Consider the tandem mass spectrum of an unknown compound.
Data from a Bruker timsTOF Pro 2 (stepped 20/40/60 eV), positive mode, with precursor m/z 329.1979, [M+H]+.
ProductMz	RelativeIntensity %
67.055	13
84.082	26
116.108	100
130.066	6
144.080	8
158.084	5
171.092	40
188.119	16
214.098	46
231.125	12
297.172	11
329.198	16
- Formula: C18H24N4O2
- Structural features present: methoxy; urea; benzene ring; pyrazole
- Output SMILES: COC1CCC(NC(=O)NCCc2ccc(-n3cccn3)cc2)C1
